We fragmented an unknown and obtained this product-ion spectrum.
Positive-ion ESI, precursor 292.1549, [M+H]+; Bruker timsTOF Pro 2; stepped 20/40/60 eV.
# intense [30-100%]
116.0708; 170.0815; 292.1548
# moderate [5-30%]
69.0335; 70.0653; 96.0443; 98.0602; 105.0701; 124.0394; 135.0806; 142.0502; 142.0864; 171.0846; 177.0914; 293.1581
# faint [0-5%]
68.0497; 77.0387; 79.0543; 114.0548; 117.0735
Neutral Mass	291.1471
Fragments	177.0914 C11H13O2+, 170.0815 C8H12NO3+, 116.0708 C5H10NO2+, 98.0602 C5H8NO+, 70.0653 C4H8N+
Diagnostic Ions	70.0653 = pyrrolinium (proline/pyrrolidine immonium)
Formula	C16H21NO4
Smiles	c1(OCCC(=O)N2CCC(C(=O)O)C2)cccc(C)c1C
